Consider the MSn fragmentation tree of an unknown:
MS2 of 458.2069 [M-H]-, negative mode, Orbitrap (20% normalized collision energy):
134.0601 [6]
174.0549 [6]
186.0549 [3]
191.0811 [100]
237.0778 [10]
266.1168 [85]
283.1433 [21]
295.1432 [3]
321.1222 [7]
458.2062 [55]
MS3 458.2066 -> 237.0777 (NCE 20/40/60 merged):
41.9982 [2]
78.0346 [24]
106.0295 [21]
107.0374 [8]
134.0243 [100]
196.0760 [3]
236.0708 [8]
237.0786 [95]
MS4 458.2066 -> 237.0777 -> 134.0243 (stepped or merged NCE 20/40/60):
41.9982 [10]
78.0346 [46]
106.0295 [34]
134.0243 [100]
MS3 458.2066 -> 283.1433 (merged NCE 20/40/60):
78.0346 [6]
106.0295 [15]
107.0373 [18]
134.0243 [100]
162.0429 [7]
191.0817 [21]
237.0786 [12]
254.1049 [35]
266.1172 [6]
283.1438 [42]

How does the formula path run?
C27H28N3O4- -(C12H17N2O2)-> C15H11NO2- -(C8H7)-> C7H4NO2-
C27H28N3O4- -(C10H9NO2)-> C17H19N2O2-
FORMULA: C27H29N3O4
SMILES: CCOc1ccc(NC(=O)C(Cc2ccccc2)NC(=O)CNC(=O)c2ccc(C)cc2)cc1
